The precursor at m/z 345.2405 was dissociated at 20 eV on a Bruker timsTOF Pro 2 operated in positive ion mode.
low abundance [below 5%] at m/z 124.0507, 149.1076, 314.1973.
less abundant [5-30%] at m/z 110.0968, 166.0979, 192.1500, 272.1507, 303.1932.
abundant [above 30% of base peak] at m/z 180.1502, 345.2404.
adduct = [M+H]+
neutral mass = 344.2325
formula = C18H28N6O
groups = tertiary amine; piperidine; pyrazole
smiles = CC(C)Oc1nccnc1NCC1CCCN(C)C1c1ccnn1C
